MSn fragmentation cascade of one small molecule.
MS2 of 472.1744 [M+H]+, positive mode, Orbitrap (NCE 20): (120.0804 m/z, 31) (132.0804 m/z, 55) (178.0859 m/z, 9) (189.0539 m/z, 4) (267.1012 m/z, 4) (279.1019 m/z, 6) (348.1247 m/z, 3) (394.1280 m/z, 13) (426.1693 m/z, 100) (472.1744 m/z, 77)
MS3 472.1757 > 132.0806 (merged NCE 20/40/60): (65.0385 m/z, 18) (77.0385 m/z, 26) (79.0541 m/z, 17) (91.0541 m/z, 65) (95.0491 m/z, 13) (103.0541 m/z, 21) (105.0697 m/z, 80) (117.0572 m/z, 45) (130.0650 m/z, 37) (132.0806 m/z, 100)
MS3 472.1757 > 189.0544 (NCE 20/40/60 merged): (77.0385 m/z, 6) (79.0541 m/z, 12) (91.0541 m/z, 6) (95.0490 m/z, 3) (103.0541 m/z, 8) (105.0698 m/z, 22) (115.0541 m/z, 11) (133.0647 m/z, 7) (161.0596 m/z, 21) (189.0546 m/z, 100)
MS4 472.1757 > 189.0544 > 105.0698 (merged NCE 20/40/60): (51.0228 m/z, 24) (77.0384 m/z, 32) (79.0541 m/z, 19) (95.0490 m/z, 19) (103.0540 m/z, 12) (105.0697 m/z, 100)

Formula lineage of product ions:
C28H26NO6+ -(C19H16O6)-> C9H10N+
C28H26NO6+ -(C17H17NO3)-> C11H9O3+ -(C3O3)-> C8H9+
{"formula": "C28H25NO6", "class": "Carboxylic acids and derivatives / Amino acids, peptides, and analogues", "smiles": "Cc1c(Cc2ccccc2)c(=O)oc2cc(OCC(=O)NC(Cc3ccccc3)C(=O)O)ccc12"}
